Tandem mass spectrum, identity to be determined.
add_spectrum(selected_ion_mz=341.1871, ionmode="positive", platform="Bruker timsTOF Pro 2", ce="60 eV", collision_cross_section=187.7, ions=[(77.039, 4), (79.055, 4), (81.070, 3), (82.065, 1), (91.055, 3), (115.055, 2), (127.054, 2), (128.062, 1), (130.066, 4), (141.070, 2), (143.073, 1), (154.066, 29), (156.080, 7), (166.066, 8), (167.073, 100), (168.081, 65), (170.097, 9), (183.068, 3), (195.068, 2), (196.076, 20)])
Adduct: [M+H]+
Formula: C20H24N2O3
Smiles: O=C(C1CC1c1ccnc2ccccc12)N1CC(CO)CC(CO)C1
